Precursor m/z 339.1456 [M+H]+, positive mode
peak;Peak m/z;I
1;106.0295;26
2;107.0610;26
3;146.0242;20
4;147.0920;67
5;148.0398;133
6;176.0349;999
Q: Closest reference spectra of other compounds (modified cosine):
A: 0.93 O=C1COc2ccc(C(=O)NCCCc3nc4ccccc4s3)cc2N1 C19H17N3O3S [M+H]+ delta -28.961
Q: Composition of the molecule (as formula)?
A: C18H18N4O3
Q: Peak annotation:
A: 176.0349 C9H6NO3+, 148.0398 C8H6NO2+, 147.0920 C9H11N2+
Q: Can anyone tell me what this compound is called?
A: 3-oxo-N-[1-(pyridin-2-yl)pyrrolidin-3-yl]-3,4-dihydro-2H-1,4-benzoxazine-8-carboxamide
Q: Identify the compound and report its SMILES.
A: N1C(=O)COc2c1cccc2C(=O)NC1CCN(c2ccccn2)C1
Q: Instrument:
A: Bruker timsTOF Pro 2
Q: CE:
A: 40 eV
Q: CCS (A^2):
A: 184.0
